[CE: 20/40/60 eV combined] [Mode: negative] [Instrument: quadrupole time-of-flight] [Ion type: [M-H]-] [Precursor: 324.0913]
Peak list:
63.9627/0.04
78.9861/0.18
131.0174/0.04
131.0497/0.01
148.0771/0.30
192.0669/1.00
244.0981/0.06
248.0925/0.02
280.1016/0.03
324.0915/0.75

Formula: C15H19NO5S
Smiles: CC1(NC(=O)CCc2ccc(C(=O)O)cc2)CCS(=O)(=O)C1
